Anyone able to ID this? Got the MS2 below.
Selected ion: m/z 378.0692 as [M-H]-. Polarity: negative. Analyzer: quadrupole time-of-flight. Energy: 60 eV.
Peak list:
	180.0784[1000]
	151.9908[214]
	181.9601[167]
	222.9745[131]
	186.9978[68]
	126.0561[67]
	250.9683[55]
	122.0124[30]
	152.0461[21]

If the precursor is [M-H]-, then M = 378.0692 + 1.0073 = 379.0765 Da.
Of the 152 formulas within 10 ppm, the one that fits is C17H18ClN3O3S (+1.9 ppm, RDBE 10).
My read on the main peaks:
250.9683 C10H4ClN2O2S-, loss of C7H13NO
222.9745 C9H4ClN2OS-, loss of C8H13NO2
186.9978 C9H3N2OS-, loss of C8H14ClNO2
126.0561 C6H8NO2-, loss of C11H9ClN2OS
Output: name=N-[4-(3-chloro-4-methoxyphenyl)-1,3-thiazol-2-yl]-1-ethyl-5-oxopyrrolidine-3-carboxamide; formula=C17H18ClN3O3S; smiles=Clc1cc(-c2csc(NC(=O)C3CC(=O)N(CC)C3)n2)ccc1OC
